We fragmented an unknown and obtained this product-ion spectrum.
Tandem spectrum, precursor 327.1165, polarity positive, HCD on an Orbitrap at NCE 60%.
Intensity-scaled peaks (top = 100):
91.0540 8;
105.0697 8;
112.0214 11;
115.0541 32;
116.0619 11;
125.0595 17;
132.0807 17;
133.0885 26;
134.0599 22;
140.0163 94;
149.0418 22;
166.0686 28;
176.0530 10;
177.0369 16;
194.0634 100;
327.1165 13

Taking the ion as [M+H]+, the neutral mass is 327.1165 - 1.0073 = 326.1092 Da.
Only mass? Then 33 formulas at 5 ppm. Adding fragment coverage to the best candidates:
C9H20FN6O2PS +0.7 ppm, 92%
C18H18N2O2S +1.0 ppm, 100%
C8H16F2N8O2S +2.2 ppm, 100%
C15H19FN2O3S -2.5 ppm, 100%
Tied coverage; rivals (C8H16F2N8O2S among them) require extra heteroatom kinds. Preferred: C18H18N2O2S, +1.0 ppm, RDBE 11.
Going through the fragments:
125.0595 C7H9O2+, loss of C11H10N2S
91.0540 C7H7+, loss of C11H12N2O2S
Portions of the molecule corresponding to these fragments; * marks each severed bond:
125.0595 *Oc1cccc(OC)c1
Confirmed: c1ccc(OC)cc1Oc1ncnc2sc3c(c12)CCCCC3 (C18H18N2O2S).
